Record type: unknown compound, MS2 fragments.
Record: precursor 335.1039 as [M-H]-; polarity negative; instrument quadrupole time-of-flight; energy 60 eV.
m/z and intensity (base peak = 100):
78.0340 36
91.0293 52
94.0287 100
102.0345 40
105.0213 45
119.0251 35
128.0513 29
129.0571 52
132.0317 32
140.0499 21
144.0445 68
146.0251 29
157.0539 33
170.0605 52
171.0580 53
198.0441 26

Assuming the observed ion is [M-H]-, M is 335.1039 + 1.0073 = 336.1112 Da.
Considering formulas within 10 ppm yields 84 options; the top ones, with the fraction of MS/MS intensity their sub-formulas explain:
C19H16N2O4 +0.5 ppm, 100%
C9H14F2N8O4 +1.7 ppm, 100%
C16H17FN2O5 -2.9 ppm, 100%
C13H17N6O3P +3.6 ppm, 100%
Result: C19H16N2O4 (+0.5 ppm, RDBE 13). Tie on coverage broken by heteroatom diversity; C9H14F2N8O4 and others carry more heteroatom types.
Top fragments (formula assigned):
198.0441 C11H6N2O2-, loss of C8H9O2
171.0580 C10H7N2O-, loss of C9H8O3
144.0445 C9H6NO-, loss of C10H9NO3
128.0513 C9H6N-, loss of C10H9NO4
119.0251 C6H3N2O-, loss of C13H12O3
102.0345 C7H4N-, loss of C12H11NO4
94.0287 C5H4NO-, loss of C14H11NO3
78.0340 C5H4N-, loss of C14H11NO4
This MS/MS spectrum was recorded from O=C(O)c1cccc(C(=O)N(Cc2ccccc2)Cc2ccco2)n1, which has the formula C19H16N2O4.
